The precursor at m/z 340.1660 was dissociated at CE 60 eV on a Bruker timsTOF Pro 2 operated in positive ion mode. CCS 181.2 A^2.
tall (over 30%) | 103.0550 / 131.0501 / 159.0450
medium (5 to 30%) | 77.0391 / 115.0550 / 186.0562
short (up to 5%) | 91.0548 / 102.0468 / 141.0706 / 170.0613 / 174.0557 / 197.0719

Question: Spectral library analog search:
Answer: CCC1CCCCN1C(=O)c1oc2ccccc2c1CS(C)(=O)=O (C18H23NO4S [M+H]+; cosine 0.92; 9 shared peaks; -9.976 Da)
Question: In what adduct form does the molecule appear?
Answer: [M+H]+
Question: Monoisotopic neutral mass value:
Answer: 339.1583
Question: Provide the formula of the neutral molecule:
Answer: C19H21N3O3
Question: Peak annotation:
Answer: 159.0450 C10H7O2+; 131.0501 C9H7O+; 103.0550 C8H7+
Question: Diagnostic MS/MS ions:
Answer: 77.0391 = phenyl
Question: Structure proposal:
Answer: CC1CC(O)CCN1C(=O)c1oc2ccccc2c1Cn1cccn1
